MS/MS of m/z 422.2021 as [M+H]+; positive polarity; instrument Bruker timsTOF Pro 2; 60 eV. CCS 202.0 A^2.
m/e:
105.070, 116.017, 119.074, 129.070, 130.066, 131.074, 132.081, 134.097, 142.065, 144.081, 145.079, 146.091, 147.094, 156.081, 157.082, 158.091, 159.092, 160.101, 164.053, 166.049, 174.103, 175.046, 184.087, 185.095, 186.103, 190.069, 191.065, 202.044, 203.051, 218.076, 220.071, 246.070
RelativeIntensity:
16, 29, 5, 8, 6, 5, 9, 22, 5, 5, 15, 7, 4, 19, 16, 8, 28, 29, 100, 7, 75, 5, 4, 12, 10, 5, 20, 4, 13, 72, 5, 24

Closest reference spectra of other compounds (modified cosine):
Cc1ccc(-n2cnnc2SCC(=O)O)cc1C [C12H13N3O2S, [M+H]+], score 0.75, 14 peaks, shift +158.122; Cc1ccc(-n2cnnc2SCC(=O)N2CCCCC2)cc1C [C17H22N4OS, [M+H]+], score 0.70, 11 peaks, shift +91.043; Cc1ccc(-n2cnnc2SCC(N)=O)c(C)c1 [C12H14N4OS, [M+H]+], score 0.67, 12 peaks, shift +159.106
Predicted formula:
C23H27N5OS
SMILES:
Cc1ccc(-n2cnnc2SCC(=O)N2CCN(C)CC2c2ccccc2)cc1C
